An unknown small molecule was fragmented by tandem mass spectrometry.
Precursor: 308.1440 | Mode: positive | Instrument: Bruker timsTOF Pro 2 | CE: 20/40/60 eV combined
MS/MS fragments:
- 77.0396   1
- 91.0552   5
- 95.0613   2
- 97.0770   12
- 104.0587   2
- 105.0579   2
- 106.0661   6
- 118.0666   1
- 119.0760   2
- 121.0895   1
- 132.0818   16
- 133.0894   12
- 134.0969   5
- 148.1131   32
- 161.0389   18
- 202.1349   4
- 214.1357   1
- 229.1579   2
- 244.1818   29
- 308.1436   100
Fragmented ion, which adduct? [M+H]+
Calculate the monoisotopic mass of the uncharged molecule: 307.1354
Ion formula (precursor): C15H22N3O2S+
Peak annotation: 148.1131 C10H14N+, 134.0969 C9H12N+, 133.0894 C9H11N+, 132.0818 C9H10N+, 106.0661 C7H8N+, 97.0770 C5H9N2+, 91.0552 C7H7+
Peak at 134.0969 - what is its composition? C9H12N+
For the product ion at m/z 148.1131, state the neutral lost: C5H8N2O2S
Which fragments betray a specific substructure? 91.0552 = benzyl/tropylium
What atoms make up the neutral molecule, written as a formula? C15H21N3O2S
IHD? 7
Which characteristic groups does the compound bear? aniline nitrogen, sulfonamide, benzene ring, pyrazole
SMILES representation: Cc1cnn(C)c1S(=O)(=O)N(C)c1cccc(C(C)C)c1
Any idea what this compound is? N,1,4-trimethyl-N-[3-(propan-2-yl)phenyl]-1H-pyrazole-5-sulfonamide
